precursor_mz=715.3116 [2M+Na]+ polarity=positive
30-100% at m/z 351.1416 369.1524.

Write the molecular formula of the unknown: C15H21F3N4O2
Proposed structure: CC(C)CC(C(=O)Nc1cc(C(F)(F)F)n[nH]1)N1CCCCC1=O
MS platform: Bruker timsTOF Pro 2
Energy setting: 60 eV
CCS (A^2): 254.2
